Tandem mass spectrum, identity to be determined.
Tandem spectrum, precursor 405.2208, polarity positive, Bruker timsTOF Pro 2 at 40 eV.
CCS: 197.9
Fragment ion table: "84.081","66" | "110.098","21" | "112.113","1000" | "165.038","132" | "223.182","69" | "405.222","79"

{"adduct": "[M+H]+", "formula": "C22H32N2O3S", "smiles": "CCN1CCC(N(C(=O)CCS(=O)(=O)c2ccc3c(c2)CCC3)C2CC2)CC1", "name": "N-cyclopropyl-3-(2,3-dihydro-1H-indene-5-sulfonyl)-N-(1-ethylpiperidin-4-yl)propanamide"}
